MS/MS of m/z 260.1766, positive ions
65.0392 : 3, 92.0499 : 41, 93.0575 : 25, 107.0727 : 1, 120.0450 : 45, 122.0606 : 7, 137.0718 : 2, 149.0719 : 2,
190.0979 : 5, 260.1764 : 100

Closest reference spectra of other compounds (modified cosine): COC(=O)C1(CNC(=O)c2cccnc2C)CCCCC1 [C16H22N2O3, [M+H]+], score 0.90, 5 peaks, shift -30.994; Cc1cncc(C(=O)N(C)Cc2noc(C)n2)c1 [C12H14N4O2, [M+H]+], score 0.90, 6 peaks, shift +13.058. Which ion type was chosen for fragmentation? [M+H]+. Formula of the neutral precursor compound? C15H21N3O. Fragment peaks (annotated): 120.0450 C7H6NO+; 93.0575 C6H7N+; 92.0499 C6H6N+. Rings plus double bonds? 7. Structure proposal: Cc1ncccc1C(=O)N(CCC#N)CC(C)(C)C. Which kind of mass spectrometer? Bruker timsTOF Pro 2. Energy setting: stepped 20/40/60 eV. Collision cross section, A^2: 163.0.
